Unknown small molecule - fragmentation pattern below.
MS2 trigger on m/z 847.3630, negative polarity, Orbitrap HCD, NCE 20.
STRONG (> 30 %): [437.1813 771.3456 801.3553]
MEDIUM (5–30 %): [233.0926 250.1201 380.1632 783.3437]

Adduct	[M+HCOO]-
Neutral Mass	802.3650
Fragments	801.3553 C40H49N8O10-; 783.3437 C40H47N8O9-; 771.3456 C39H47N8O9-
Neutral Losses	CH2O2 (formic acid from the adduct) to 801.3553
Formula	C40H50N8O10
Rdbe	20
Groups	amide; phenol; alcohol; primary amine; benzene ring; pyrrolidine
Name	Dermorphin
Smiles	CC(NC(=O)C(N)Cc1ccc(O)cc1)C(=O)NC(Cc1ccccc1)C(=O)NCC(=O)NC(Cc1ccc(O)cc1)C(=O)N1CCCC1C(=O)NC(CO)C(N)=O
